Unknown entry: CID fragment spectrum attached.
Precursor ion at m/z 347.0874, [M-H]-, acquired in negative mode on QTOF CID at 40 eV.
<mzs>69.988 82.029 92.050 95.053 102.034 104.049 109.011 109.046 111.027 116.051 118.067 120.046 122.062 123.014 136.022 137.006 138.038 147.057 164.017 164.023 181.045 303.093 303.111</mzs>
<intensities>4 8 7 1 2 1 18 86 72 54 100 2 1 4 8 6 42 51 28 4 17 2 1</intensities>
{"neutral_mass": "348.0944", "precursor_ion": "C17H16FN2O3S-", "fragments": "164.017 C8H6NOS-, 138.038 C7H8NS-, 118.067 C8H8N-, 109.046 C7H6F-, 109.011 C6H5S-", "formula": "C17H17FN2O3S", "rdbe": "10", "groups": "carboxylic acid; lactam; benzene ring; thiazole; aryl fluoride", "smiles": "c1(CCN2C(=O)CCC(C(=O)O)C2c2cscn2)ccccc1F"}
